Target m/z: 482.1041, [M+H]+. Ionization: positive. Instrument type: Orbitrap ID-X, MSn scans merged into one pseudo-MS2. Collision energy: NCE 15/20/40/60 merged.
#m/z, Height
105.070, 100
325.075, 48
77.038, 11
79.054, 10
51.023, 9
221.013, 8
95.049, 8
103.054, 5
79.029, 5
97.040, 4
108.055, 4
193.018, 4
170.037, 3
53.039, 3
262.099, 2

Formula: C23H20ClN5O3S
Smiles: COc1ccc(NC(=O)CSc2nc3nccnc3c(=O)n2Cc2ccc(C)cc2)cc1Cl
Name: N-(3-chloro-4-methoxyphenyl)-2-({3-[(4-methylphenyl)methyl]-4-oxo-3,4-dihydropteridin-2-yl}sulfanyl)acetamide
